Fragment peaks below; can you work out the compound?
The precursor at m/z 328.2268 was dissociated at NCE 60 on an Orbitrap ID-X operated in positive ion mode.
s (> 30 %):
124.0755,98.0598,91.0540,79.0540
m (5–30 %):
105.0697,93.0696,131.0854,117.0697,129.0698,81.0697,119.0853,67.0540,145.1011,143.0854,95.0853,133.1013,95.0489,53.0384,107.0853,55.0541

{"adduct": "[M+H]+", "formula": "C21H29NO2", "class": "Lipids and lipid-like molecules > Steroids and steroid derivatives > Estrane steroids", "name": "Norelgestromin", "smiles": "C#CC1(O)CCC2C3CCC4=CC(=NO)CCC4C3CCC21CC"}
